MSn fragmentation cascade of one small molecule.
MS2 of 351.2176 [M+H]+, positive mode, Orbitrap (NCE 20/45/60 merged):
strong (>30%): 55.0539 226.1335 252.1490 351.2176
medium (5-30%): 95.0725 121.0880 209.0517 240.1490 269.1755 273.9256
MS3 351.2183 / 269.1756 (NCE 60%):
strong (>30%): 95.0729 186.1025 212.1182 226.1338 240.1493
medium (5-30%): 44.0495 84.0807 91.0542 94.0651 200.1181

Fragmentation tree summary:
C21H27N4O+, minus C5H6O gives C16H21N4+
{"formula": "C21H26N4O", "smiles": "Cc1ccccc1Nc1nccc(C2CCCN(C(=O)C3CCC3)C2)n1"}
